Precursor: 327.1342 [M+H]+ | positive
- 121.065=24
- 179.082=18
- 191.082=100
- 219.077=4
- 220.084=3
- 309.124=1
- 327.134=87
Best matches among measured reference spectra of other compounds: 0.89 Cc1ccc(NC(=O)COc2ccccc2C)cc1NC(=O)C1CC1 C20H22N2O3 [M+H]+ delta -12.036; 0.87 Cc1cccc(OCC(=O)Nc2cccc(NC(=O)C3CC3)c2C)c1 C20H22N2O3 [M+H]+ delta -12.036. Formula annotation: C18H18N2O4. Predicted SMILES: Cc1cccc(OCC(=O)Nc2ccc3c(c2)C(=O)NCCO3)c1. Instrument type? Orbitrap ID-X. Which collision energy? NCE 20%.
